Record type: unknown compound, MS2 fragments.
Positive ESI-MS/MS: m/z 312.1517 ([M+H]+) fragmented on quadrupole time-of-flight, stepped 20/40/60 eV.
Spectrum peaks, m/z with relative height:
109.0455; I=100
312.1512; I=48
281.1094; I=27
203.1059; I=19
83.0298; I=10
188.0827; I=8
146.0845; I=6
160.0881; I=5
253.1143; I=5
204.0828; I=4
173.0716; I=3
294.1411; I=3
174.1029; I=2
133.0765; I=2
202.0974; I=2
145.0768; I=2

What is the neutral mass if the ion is [M+H]+? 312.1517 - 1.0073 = 311.1444 Da.
Mass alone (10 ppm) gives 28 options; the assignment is C18H18FN3O, error +3.3 ppm, RDBE 11.
Fragment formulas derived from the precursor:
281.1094 C17H14FN2O+, loss of methylamine (CH5N)
203.1059 C11H13N3O+, loss of C7H6F
188.0827 C10H10N3O+, loss of C8H9F
173.0716 C10H9N2O+, loss of C8H10FN
109.0455 C7H6F+, loss of C11H13N3O; fluorobenzyl
Annotation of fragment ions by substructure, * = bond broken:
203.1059 *N(C)Cc1cc(=O)n2cc(C)ccc2n1
173.0716 *Cc1cc(=O)n2cc(C)ccc2n1
109.0455 *Cc1ccc(F)cc1
The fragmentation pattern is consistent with Cc1ccc2nc(CN(C)Cc3ccc(F)cc3)cc(=O)n2c1, formula C18H18FN3O.
